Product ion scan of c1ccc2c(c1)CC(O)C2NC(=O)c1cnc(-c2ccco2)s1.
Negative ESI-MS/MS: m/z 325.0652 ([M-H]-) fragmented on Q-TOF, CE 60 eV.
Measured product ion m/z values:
	'116.0495','6' (C8H6N-)
	'116.0553','9'
	'128.0511','22' (C9H6N-)
	'130.0418','100' (C9H6O-)
	'144.0442','28' (C9H6NO-)
	'146.0598','48' (C9H8NO-)
Ion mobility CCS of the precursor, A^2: 189.5
